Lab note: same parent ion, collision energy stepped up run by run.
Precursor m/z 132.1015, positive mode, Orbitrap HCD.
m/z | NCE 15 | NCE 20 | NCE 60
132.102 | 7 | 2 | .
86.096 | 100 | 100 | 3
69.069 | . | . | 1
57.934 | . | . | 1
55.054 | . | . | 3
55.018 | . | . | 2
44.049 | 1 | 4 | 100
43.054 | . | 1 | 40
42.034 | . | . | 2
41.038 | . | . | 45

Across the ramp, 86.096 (C5H12N+) is the base peak at the low end and 44.049 (C2H6N+) at the high end.
Name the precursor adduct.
[M+H]+
Determine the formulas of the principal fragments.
86.096 C5H12N+, 44.049 C2H6N+, 43.054 C3H7+, 41.038 C3H5+
Deduce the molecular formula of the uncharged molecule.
C6H13NO2
Which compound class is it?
Carboxylic acids and derivatives / Amino acids, peptides, and analogues
Biosynthesis-based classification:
Amino acids and Peptides; Small peptides
What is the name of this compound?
L-leucine
Enter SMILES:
CC(C)CC(N)C(=O)O
Source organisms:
Caenorhabditis elegans, Homo sapiens, Saccharomyces cerevisiae, Punica granatum and 15 more
